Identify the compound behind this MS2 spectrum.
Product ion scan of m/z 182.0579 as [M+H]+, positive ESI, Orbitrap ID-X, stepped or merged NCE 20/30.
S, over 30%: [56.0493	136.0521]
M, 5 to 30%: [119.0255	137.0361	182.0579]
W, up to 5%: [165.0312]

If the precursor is [M+H]+, then M = 182.0579 - 1.0073 = 181.0506 Da.
formula_candidates=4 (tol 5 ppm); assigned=C5H12NO4P; error=+1.3 ppm; rdbe=1
Annotated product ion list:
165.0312 C5H10O4P+, loss of ammonia (H3N)
137.0361 C4H10O3P+, loss of CH3NO
136.0521 C4H11NO2P+, loss of formic acid (or H2O + CO) (CH2O2)
119.0255 C4H8O2P+, loss of CH5NO2
56.0493 C3H6N+, loss of C2H7O4P
The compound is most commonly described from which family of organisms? Streptomycetaceae
Output: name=Phosphinothricin; formula=C5H12NO4P; smiles=O=C(O)C(N)CCP(C)(=O)O
